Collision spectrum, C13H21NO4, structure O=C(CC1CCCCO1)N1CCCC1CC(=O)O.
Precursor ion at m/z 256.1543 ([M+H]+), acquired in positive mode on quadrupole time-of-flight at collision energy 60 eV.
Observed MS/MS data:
strong (>30%): 70.0659 79.0555 85.0659
medium (5-30%): 68.0500 77.0400 81.0705 114.0560
weak (<5%): 67.0553 130.0853
